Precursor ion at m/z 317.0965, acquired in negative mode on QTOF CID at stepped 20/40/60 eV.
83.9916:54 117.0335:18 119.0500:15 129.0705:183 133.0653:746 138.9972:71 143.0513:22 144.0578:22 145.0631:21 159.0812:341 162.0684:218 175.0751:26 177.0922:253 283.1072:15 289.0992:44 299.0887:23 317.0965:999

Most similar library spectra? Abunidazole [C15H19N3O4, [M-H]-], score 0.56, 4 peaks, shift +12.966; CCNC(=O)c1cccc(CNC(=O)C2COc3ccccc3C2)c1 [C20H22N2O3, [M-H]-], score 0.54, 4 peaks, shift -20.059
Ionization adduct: [M-H]-
If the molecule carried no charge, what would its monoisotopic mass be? 318.1038
What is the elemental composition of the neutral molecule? C16H18N2O3S
Structure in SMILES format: COc1ccc(C2(C(=O)NCc3nccs3)CC(O)C2)cc1
